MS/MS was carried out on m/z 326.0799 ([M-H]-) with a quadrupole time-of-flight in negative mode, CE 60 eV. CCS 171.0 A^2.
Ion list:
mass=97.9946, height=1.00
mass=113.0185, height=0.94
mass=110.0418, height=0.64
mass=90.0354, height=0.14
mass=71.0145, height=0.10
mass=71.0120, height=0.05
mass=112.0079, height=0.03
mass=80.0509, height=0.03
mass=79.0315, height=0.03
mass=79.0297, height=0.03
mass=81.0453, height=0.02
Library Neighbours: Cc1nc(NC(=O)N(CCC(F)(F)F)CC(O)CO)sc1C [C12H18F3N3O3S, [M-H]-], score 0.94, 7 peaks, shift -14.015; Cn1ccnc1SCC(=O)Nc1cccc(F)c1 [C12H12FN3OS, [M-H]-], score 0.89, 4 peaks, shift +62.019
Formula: C11H16F3N3O3S
Precursor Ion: C11H15F3N3O3S-
Fragments: 97.9946 C3H2N2S-; 80.0509 C5H6N-; 71.0145 C3H3O2-; 71.0120 CH2F3-
Rdbe: 4
Smiles: c1sc(NC(=O)N(CCC(F)(F)F)CC(O)CO)nc1C
